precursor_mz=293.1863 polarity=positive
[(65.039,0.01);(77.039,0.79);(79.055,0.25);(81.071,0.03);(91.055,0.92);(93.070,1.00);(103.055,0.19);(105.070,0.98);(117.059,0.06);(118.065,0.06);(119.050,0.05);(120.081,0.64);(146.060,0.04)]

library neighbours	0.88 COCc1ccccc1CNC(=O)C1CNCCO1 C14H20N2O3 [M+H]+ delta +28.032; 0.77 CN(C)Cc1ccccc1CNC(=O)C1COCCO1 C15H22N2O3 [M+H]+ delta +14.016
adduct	[M+H]+
neutral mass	292.1787
formula	C16H24N2O3
fragments	120.081 C8H10N+, 105.070 C8H9+, 93.070 C7H9+, 91.055 C7H7+, 77.039 C6H5+
diagnostic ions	91.055 = benzyl/tropylium, 77.039 = phenyl
smiles	CC1CC(NC(=O)NCc2ccccc2COC)CCO1
name	3-{[2-(methoxymethyl)phenyl]methyl}-1-(2-methyloxan-4-yl)urea
instrument	Bruker timsTOF Pro 2
collision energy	60 eV
ccs	169.6
